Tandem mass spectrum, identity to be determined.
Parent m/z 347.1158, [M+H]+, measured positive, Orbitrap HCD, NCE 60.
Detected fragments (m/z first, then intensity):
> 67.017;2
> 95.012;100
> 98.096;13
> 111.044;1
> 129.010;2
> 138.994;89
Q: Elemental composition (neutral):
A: C18H19ClN2O3
Q: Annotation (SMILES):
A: O=C(NCC1CCN(C(=O)c2ccoc2)CC1)c1ccccc1Cl
